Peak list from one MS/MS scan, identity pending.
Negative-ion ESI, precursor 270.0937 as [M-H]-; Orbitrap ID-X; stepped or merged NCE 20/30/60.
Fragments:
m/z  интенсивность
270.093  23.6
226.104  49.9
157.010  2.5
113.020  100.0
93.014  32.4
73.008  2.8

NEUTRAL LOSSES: CO2 (carbon dioxide) to 226.104
FORMULA: C13H15F2NO3
SMILES: CC(C)CC(NC(=O)c1ccc(F)c(F)c1)C(=O)O
NAME: 2-[(3,4-DIFLUOROPHENYL)FORMAMIDO]-4-METHYLPENTANOIC ACID
